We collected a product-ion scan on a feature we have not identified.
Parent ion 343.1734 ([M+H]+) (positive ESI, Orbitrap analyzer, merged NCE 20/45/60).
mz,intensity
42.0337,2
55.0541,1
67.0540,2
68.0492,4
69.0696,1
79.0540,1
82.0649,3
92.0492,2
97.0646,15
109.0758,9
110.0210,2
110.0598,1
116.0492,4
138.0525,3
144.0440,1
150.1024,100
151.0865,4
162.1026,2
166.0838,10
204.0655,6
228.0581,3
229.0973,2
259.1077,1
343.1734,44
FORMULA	C16H21F3N4O
RDBE	7
SMILES	Cc1nc(NC(=O)C2CCCN(CC(F)(F)F)C2)cc(C2CC2)n1
